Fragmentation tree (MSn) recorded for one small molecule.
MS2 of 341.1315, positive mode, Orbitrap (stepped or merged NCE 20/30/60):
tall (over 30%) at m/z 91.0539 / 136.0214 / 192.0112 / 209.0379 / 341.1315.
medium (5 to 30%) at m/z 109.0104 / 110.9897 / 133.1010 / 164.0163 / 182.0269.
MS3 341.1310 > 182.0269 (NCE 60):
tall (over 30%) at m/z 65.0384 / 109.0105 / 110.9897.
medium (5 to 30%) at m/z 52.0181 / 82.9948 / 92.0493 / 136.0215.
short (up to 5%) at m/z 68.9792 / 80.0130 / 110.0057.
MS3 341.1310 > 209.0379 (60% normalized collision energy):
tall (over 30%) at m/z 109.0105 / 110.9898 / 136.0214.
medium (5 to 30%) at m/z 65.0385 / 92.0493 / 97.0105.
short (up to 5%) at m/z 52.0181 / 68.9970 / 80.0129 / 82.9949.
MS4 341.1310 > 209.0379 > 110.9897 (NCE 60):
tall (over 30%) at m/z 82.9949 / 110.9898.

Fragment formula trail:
C19H21N2O2S+ -(C10H12)-> C9H9N2O2S+
{"adduct": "[M+H]+", "formula": "C19H20N2O2S", "smiles": "CC(CCc1ccccc1)NC(=O)Cc1cc(-c2cccs2)on1"}
